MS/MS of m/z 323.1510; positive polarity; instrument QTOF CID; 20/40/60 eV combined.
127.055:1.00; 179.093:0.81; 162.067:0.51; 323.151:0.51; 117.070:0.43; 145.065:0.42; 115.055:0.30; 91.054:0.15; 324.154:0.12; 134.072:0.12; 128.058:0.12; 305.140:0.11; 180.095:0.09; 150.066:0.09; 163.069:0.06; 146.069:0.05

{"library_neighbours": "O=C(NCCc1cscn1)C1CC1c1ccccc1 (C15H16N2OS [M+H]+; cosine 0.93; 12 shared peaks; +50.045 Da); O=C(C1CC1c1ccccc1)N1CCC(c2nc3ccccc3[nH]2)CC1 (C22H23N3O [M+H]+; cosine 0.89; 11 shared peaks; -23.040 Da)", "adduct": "[M+H]+", "formula": "C18H18N4O2", "fragments": "179.093 C8H11N4O+; 162.067 C8H8N3O+; 127.055 C10H7+", "smiles": "O=C(NCCc1nnc(-c2ccco2)[nH]1)C1CC1c1ccccc1"}
